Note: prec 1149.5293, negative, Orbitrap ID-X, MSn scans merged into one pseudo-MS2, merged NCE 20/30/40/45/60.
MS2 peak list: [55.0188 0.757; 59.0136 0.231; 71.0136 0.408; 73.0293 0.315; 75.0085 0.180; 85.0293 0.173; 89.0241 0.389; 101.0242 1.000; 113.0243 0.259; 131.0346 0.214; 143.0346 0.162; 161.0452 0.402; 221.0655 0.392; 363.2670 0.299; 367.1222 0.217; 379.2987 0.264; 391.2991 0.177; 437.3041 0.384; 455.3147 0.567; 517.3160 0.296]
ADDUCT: [M-H]-
FORMULA: C54H86O26
FRAGMENTS: 455.3147 C29H43O4-; 101.0242 C4H5O3-; 55.0188 C3H3O-
CLASS: Terpene glycosides
SMILES: CC1OC(OC2C(CO)OC(OCC3OC(OC(=O)C45CCC6(C)C(=CCC7C8(C)CC(O)C(O)C(C)(C(=O)O)C8CCC76C)C4CC(C)(C)CC5O)C(OC4OC(CO)C(O)C(O)C4O)C(O)C3O)C(O)C2O)C(O)C(O)C1O
